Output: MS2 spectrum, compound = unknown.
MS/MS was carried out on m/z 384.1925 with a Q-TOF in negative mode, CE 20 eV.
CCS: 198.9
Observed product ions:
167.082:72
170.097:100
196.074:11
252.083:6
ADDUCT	[M+HCOO]-
FRAGMENTS	170.097 C12H12N-, 167.082 C8H11N2O2-
FORMULA	C20H25N3O2
GROUPS	amide; benzene ring; pyridine
SMILES	Cc1nc2ccccc2c(C)c1CC(=O)N(CC(N)=O)C1CCCC1
NAME	N-(carbamoylmethyl)-N-cyclopentyl-2-(2,4-dimethylquinolin-3-yl)acetamide
